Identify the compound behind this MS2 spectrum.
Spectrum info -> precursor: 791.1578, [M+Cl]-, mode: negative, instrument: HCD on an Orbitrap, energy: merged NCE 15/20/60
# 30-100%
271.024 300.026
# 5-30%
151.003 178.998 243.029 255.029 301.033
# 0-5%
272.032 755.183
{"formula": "C36H36O18", "name": "Quercetin 3-O-[2''-O-(6'''-O-p-coumaroyl)-b-D-glucopyranosyl]-a-L-rhamnopyranoside", "smiles": "CC1OC(Oc2c(-c3ccc(O)c(O)c3)oc3cc(O)cc(O)c3c2=O)C(OC2OC(COC(=O)C=Cc3ccc(O)cc3)C(O)C(O)C2O)C(O)C1O", "reported_from": "Ginkgo biloba"}
